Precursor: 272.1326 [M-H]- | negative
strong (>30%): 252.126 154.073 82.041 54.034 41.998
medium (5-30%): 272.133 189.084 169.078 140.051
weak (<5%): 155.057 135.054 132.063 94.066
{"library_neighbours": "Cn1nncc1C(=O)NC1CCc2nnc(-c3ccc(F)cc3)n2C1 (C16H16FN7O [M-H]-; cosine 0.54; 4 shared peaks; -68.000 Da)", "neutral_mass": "273.1401", "formula": "C11H17F2N5O", "fragments": "252.126 C11H15FN5O-, 154.073 C5H8N5O-, 82.041 C3H4N3-, 54.034 C3H4N-, 41.998 CNO-", "groups": "urea", "smiles": "C1(NC(=O)NCc2cnnn2C)CCC(F)(F)CC1", "name": "1-(4,4-difluorocyclohexyl)-3-[(1-methyl-1H-1,2,3-triazol-5-yl)methyl]urea", "instrument": "Orbitrap ID-X", "collision_energy": "30% (normalized)"}
